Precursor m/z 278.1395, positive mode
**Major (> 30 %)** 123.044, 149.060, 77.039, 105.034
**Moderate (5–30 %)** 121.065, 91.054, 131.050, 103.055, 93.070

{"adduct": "[M+H]+", "candidate_formulas": "C8H19N7O2S (+0.5 ppm), C8H16F5N5 (-1.3 ppm), C15H19NO4 (+2.9 ppm), C13H21F2NOS (+3.7 ppm), C8H16FN7O3 (+8.5 ppm); 16 CHNOPSFCl formulas within 10 ppm", "formula": "C15H19NO4", "smiles": "CN(Cc1ccc2c(c1)OCCO2)CC1(C(=O)O)CC1", "instrument": "Bruker timsTOF Pro 2", "collision_energy": "60 eV", "ccs": "164.3"}
